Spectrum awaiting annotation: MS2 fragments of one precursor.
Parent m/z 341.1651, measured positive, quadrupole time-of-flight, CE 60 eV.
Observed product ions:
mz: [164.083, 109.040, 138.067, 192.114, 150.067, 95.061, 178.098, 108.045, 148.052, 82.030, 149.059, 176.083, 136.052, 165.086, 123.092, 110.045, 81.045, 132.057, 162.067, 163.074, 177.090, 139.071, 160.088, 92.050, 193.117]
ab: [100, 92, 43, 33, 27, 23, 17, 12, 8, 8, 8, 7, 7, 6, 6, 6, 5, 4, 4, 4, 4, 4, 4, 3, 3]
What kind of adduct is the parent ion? [M+H]+. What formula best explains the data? C15H24N4O3S. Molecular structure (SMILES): COc1ccnc(N2CCCC(S(=O)(=O)NC3CCCC3)C2)n1.
